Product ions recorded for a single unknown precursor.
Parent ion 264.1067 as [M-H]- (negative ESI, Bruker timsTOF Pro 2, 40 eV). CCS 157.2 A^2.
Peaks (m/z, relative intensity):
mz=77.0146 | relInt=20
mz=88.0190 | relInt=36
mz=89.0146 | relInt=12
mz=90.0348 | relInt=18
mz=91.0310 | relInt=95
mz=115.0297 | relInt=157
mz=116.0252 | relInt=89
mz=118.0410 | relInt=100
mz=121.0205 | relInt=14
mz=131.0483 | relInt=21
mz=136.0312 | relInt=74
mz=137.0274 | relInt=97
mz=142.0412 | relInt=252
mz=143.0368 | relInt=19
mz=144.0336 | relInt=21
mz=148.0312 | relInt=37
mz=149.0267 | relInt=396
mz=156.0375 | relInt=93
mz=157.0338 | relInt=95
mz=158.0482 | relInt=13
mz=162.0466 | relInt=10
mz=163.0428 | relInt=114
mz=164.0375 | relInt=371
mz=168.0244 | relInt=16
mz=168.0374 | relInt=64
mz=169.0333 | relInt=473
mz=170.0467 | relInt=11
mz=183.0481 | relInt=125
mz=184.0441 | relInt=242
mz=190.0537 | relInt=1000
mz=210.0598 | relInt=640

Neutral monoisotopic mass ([M-H]-): 264.1067 + 1.0073 = 265.1140 Da
We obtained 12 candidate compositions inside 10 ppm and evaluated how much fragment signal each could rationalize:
C12H13F2N5 +0.3 ppm, 94%
C14H19NO2S +1.2 ppm, 33%
C7H19N7S2 -1.4 ppm, 31%
The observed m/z 190.0537 matches C8H5FN5-, which is contained in C12H13F2N5 and absent from C14H19NO2S.
The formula C12H13F2N5 best accounts for the observed fragments, at +0.3 ppm and RDBE 8.
Identify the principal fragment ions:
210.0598 C8H6F2N5-, loss of C4H6
190.0537 C8H5FN5-, loss of C4H7F
184.0441 C6H4F2N5-, loss of C6H8
183.0481 C7H5F2N4-, loss of C5H7N
169.0333 C6H3F2N4-, loss of C6H9N
164.0375 C6H3FN5-, loss of C6H9F
149.0267 C6H2FN4-, loss of C6H10FN
Structural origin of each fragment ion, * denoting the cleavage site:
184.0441 *Nc1ccc2nnc(C(F)F)n2n1
169.0333 *c1ccc2nnc(C(F)F)n2n1
Record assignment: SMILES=C1C=CCC(Nc2ccc3nnc(C(F)F)n3n2)C1; formula=C12H13F2N5
